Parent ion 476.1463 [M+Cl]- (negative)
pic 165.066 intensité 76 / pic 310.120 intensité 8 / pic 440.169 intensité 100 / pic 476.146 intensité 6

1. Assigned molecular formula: C23H22F3N5O
2. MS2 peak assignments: 440.169 C23H21F3N5O-
3. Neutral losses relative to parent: ClH (hydrogen chloride) to 440.169
4. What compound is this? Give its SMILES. CN1CCN(c2ccc(-c3cccc(NC(=O)c4ccc(C(F)(F)F)cc4)c3)nn2)CC1
5. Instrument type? Orbitrap ID-X
6. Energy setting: NCE 15
